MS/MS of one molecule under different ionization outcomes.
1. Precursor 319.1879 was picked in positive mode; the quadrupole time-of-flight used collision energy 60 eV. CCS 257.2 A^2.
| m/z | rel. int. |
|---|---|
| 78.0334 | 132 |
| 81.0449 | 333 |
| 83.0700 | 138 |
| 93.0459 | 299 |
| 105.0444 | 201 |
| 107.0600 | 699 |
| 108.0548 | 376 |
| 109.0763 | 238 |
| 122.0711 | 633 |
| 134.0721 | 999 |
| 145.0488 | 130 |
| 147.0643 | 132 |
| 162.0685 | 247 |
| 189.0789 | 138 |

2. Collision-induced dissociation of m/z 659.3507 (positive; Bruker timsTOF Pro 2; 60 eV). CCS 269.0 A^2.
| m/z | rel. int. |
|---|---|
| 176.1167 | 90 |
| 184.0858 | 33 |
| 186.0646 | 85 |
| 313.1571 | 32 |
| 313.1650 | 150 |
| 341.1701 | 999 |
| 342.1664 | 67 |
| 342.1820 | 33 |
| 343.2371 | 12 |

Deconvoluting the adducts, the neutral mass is 318.1806 from 319.1879 as [M+H]+, 318.1807 from 659.3507 as [2M+Na]+.
FORMULA: C15H22N6O2
FRAGMENTS: from the [M+H]+ precursor, 81.0449 C4H5N2+, 78.0334 C5H4N+
SMILES: C1(C)(C)COC(C)CN1C(=O)c1nnn(-c2ccn(C)n2)c1C
NAME: 2,5,5-trimethyl-4-[5-methyl-1-(1-methyl-1H-pyrazol-3-yl)-1H-1,2,3-triazole-4-carbonyl]morpholine
